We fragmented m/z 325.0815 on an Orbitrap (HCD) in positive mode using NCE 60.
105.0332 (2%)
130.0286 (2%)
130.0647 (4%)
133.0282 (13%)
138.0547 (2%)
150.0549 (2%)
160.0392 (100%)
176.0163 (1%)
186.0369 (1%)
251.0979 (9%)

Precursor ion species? [M+H]+
Exact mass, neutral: 324.0746
MolecularFormula: C17H12N2O5
Is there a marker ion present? 105.0332 = benzoyl
Which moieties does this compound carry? amide; imide; benzene ring
Structure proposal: O=C(CN1C(=O)c2ccccc2C1=O)Nc1ccc2c(c1)OCO2
